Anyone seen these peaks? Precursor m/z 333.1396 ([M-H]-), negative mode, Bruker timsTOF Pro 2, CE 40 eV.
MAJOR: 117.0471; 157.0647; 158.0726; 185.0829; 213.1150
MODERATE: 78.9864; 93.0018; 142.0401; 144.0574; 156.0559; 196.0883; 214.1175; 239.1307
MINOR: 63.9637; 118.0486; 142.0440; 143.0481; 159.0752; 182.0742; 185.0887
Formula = C16H22N4O2S
Smiles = CC(CS(C)(=O)=O)N(Cc1nc(N)c2ccccc2n1)C1CC1
